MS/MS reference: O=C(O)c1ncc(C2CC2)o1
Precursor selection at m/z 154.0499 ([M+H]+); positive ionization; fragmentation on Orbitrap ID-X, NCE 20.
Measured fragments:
m/z 154.0499  100 / 80.0492  11 / 82.0648  8 / 53.0384  6 / 108.0442  4.
